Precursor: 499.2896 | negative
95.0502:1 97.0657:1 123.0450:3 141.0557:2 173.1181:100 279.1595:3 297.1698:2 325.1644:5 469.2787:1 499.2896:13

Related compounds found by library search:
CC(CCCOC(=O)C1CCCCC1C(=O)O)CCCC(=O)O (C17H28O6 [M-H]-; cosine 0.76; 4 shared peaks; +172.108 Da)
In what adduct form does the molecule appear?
[M-H]-
Possible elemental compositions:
C25H47F3O2S2 (-0.2 ppm), C20H40ClF3N8O (+0.6 ppm), C20H45FN6O3S2 (-2.0 ppm), C26H44O9 (-3.3 ppm); 69 CHNOPSFCl formulas within 5 ppm
From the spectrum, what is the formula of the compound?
C26H44O9
Lost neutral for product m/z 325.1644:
C9H18O3
What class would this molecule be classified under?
Fatty acids and conjugates
Biosynthetic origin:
Polyketides > Linear polyketides
Contained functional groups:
carboxylic acid, ester, alcohol, epoxide, long alkyl chain
Exam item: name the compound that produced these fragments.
Mupirocin
Please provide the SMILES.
C(C(=O)OCCCCCCCCC(=O)O)=C(C)CC1OCC(CC2OC2C(C)C(C)O)C(O)C1O
The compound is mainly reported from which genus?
Pseudomonas
Which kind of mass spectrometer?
Orbitrap ID-X
Collision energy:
NCE 30
